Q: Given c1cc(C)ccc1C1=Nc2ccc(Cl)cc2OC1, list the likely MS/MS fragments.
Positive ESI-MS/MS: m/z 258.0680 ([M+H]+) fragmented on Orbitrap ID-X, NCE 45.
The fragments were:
add_peak(79.0541, 6) C6H7+
add_peak(103.0542, 4) C8H7+
add_peak(105.0698, 58)
add_peak(131.0729, 8) C9H9N+
add_peak(138.0105, 7) C7H5ClN+
add_peak(166.0054, 100) C8H5ClNO+
add_peak(194.0965, 14) C14H12N+
add_peak(195.1044, 5) C14H13N+
add_peak(222.0916, 4) C15H12NO+
add_peak(223.0993, 23) C15H13NO+
add_peak(243.0448, 15) C14H10ClNO+
add_peak(258.0682, 12) C15H13ClNO+
